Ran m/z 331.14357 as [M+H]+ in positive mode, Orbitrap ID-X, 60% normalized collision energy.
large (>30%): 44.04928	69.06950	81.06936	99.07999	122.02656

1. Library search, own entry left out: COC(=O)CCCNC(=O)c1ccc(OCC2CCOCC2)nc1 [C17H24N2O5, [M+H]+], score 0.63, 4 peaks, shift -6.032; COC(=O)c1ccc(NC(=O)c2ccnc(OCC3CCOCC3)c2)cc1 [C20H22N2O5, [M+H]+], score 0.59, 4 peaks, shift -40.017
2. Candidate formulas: C13H22N4O4S (+0.4 ppm), C11H16F2N8O2 (-0.4 ppm), C10H23FN4O5S (-3.1 ppm), C14H18N8S (-3.7 ppm); 29 CHNOPSFCl formulas within 5 ppm
3. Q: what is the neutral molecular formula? C13H22N4O4S
4. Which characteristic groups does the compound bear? amide; sulfonamide; pyrazole
5. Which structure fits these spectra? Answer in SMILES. CN(CC(=O)Nc1cnn(CC2CCOCC2)c1)S(C)(=O)=O
